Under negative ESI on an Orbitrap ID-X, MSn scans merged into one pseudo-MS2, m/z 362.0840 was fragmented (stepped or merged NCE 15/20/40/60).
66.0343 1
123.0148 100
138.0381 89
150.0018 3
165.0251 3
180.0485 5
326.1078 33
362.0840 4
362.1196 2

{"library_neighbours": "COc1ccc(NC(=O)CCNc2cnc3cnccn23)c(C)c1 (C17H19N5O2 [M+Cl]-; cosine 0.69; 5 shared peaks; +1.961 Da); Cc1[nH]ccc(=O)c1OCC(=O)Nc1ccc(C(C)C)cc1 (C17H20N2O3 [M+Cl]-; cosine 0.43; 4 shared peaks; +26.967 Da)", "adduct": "[M+Cl]-", "neutral_mass": "327.1154", "formula": "C16H17N5OS", "precursor_ion": "C16H17ClN5OS-", "fragments": "326.1078 C16H16N5OS-; 180.0485 C9H10NOS-; 150.0018 C7H4NOS-; 138.0381 C7H8NS-; 123.0148 C6H5NS-", "smiles": "CSc1ccc(NC(=O)CCNc2cnc3cnccn23)cc1", "name": "3-({IMIDAZO[1,2-A]PYRAZIN-3-YL}AMINO)-N-[4-(METHYLSULFANYL)PHENYL]PROPANAMIDE"}
